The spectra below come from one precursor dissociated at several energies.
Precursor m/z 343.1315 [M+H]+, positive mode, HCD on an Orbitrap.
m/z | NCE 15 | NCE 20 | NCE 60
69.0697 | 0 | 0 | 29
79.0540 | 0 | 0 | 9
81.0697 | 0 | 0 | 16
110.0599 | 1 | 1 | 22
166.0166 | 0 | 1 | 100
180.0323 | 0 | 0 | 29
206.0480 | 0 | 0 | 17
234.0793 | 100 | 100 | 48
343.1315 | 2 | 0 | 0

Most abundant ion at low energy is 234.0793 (C12H13ClN3+); at high energy it is 166.0166 (C7H5ClN3+).
1. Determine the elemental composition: C18H19ClN4O
2. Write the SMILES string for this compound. Cc1cc(OCC2CCN(c3ncc(C#N)cc3Cl)CC2)ccn1
